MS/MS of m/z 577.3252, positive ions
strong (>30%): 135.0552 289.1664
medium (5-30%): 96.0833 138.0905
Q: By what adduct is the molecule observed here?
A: [2M+H]+
Q: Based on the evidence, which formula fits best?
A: C15H20N4O2
Q: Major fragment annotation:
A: 289.1664 C15H21N4O2+; 138.0905 C8H12NO+; 135.0552 C7H7N2O+
Q: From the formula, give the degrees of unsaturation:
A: 8
Q: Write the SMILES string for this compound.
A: Cc1ncc(C(=O)NC(C)Cc2c(C)noc2C)c(C)n1
Q: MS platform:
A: Bruker timsTOF Pro 2
Q: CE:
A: 60 eV
Q: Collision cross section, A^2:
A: 225.5
